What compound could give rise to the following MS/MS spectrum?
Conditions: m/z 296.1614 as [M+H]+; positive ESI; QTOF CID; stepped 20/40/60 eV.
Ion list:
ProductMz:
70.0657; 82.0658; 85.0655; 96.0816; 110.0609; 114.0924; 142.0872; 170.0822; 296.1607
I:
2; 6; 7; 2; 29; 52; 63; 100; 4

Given [M+H]+, one obtains M = 296.1614 - 1.0073 = 295.1541 Da.
At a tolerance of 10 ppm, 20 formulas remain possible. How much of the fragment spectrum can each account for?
C14H21N3O4 +3.1 ppm, 100%
C9H22ClN7O2 +6.0 ppm, 89%
C8H22N7O3P +6.6 ppm, 100%
C9H19F2N7O2 -9.2 ppm, 100%
Fragment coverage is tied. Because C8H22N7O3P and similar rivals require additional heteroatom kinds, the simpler C14H21N3O4 is chosen (+3.1 ppm; RDBE 6).
Interpreting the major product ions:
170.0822 C8H12NO3+, loss of C6H10N2O
142.0872 C7H12NO2+, loss of C7H10N2O2
114.0924 C6H12NO+, loss of C8H10N2O3
110.0609 C6H8NO+, loss of C8H14N2O3
85.0655 C5H9O+, loss of C9H13N3O3
Pieces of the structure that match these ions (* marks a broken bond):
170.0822 *C(=O)CN1CCCCC(O)C1=O
142.0872 *CN1CCCCC(O)C1=O
110.0609 *Cc1cnc(CC)o1
85.0655 *CCCCC(*)O
Result: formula C14H21N3O4, SMILES C1CCCN(CC(=O)NCc2cnc(CC)o2)C(=O)C1O
